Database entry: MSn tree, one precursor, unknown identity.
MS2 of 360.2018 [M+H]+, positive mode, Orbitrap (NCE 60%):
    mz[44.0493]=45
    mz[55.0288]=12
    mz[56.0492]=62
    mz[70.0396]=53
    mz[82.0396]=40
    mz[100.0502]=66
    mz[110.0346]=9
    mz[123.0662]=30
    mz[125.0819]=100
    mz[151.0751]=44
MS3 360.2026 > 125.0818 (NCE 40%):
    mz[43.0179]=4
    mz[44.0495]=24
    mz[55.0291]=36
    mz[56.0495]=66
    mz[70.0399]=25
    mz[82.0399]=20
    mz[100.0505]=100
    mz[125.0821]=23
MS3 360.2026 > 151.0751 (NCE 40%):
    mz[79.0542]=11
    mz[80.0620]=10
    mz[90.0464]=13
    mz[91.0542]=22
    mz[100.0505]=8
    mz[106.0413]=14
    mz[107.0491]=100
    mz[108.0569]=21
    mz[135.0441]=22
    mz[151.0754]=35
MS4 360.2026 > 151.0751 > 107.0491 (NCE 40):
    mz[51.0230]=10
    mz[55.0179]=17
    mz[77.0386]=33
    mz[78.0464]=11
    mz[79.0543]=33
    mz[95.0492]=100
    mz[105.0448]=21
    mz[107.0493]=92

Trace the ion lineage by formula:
C18H26N5O3+ -(C13H17NO3)-> C5H9N4+
C18H26N5O3+ -(C9H15N5O)-> C9H11O2+ -(C2H4O)-> C7H7O+
formula	C18H25N5O3
smiles	COc1ccc(CC(C)CNC(=O)N2CCn3cnnc3C2)cc1OC
